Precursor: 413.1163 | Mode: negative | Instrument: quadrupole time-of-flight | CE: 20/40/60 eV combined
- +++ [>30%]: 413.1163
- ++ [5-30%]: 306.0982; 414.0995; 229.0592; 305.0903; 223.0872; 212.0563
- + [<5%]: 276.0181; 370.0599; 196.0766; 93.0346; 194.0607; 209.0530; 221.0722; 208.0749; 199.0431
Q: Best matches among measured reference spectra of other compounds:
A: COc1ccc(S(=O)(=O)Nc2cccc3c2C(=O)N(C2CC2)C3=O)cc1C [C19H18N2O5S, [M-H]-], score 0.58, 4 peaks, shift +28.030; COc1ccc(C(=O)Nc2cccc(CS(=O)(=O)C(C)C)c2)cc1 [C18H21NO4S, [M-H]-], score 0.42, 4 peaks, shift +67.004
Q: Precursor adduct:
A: [M-H]-
Q: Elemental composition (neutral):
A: C19H21F3N2O3S
Q: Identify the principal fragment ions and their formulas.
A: 370.0599 C16H13F3N2O3S-, 93.0346 C6H5O-
Q: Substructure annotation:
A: tertiary amine, aniline nitrogen, sulfonamide, benzene ring, trifluoromethyl
Q: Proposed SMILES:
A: CC(C)Oc1ccc(S(=O)(=O)Nc2cccc3c2CN(CC(F)(F)F)C3)cc1
